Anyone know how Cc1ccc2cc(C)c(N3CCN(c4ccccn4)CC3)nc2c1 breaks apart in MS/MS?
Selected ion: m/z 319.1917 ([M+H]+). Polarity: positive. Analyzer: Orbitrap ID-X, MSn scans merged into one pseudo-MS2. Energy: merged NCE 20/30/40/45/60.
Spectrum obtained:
51.0229 4 C4H3+
78.0337 9 C5H4N+
91.0541 3
96.0443 10
116.0494 9 C8H6N+
121.0759 29 C7H9N2+
124.1118 3
128.0619 8
129.0698 24
136.1119 2
141.0572 4 C10H7N+
147.0915 11 C9H11N2+
154.0650 3 C11H8N+
156.0807 13 C11H10N+
174.0914 4
194.0711 2
199.1230 100 C13H15N2+
210.1026 7 C13H12N3+
319.1917 44 C20H23N4+
